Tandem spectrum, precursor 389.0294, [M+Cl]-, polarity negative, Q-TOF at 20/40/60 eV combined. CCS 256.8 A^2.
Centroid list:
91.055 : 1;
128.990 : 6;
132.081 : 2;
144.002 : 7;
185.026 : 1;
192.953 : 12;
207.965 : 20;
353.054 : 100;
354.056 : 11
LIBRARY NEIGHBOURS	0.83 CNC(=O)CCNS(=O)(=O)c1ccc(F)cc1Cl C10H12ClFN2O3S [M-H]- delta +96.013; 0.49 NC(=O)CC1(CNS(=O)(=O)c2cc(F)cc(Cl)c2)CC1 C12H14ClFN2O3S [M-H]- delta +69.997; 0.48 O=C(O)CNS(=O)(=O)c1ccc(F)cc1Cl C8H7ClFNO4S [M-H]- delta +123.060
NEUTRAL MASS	354.0605
FORMULA	C16H16ClFN2O2S
FRAGMENTS	353.054 C16H15ClFN2O2S-, 207.965 C6H4ClFNO2S-, 192.953 C6H3ClFO2S-
SMILES	c1cccc(C2CNCC2NS(=O)(=O)c2cc(F)cc(Cl)c2)c1
NAME	rac-3-chloro-5-fluoro-N-[(3R,4S)-4-phenylpyrrolidin-3-yl]benzene-1-sulfonamide
